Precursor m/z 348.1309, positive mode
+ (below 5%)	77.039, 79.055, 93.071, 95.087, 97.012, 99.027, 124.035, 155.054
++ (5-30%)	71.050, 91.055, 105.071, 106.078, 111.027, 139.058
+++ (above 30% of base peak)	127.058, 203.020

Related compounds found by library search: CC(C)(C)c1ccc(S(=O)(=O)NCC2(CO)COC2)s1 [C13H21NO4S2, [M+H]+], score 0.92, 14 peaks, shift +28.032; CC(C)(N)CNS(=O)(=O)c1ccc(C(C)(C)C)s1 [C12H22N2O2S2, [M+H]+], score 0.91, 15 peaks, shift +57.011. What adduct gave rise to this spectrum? [M+H]+. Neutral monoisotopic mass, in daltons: 347.1225. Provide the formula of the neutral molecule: C15H25NO4S2. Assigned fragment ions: 203.020 C8H11O2S2+; 139.058 C8H11S+; 127.058 C7H11S+; 93.071 C7H9+; 71.050 C4H7O+. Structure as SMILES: CC(COC1CCOC1)NS(=O)(=O)c1ccc(C(C)(C)C)s1. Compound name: 5-tert-butyl-N-[1-(oxolan-3-yloxy)propan-2-yl]thiophene-2-sulfonamide. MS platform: Bruker timsTOF Pro 2. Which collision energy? 40 eV. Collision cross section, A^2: 180.3.
